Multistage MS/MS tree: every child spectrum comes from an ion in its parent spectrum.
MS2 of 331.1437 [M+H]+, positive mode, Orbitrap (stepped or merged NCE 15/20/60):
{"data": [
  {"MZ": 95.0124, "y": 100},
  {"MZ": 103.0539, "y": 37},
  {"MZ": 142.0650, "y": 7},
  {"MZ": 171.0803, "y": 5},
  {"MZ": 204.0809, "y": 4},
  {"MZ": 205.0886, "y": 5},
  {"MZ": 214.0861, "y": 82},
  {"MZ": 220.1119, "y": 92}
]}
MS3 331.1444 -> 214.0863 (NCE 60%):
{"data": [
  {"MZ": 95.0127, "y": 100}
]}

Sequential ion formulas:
C21H19N2O2+ -(C8H7N)-> C13H12NO2+
Top-ranked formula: C21H18N2O2
Any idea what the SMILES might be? o1cccc1C(=O)NCC(c1ccccc1)c1c[nH]c2ccccc12
